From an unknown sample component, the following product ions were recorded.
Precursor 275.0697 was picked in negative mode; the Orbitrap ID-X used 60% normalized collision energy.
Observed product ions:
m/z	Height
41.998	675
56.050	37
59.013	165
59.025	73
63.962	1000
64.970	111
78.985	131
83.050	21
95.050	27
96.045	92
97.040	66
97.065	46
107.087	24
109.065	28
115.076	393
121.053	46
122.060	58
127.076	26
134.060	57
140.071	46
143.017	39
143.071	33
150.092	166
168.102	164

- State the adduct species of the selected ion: [M-H]-
- Write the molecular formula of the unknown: C10H16N2O5S
- Name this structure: Biotin sulfone
- What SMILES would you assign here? O=C(O)CCCCC1C2NC(=O)NC2CS1(=O)=O
